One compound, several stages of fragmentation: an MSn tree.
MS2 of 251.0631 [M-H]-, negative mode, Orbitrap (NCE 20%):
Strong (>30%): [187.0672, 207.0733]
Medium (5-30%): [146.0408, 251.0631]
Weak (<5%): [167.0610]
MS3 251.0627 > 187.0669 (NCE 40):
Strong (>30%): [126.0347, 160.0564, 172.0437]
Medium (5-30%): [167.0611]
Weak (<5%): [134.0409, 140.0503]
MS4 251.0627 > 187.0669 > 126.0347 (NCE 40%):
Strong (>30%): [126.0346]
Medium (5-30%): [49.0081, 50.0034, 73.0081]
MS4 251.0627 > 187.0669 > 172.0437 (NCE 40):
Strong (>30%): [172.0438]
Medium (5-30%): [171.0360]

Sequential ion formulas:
C12H9F2N2O2- -(CHFO2)-> C11H8FN2- -(C2H4FN)-> C9H4N-
C12H9F2N2O2- -(CHFO2)-> C11H8FN2- -(CH3)-> C10H5FN2-
{"formula": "C12H10F2N2O2", "smiles": "Cc1nn(-c2ccccc2)c(C(F)F)c1C(=O)O"}
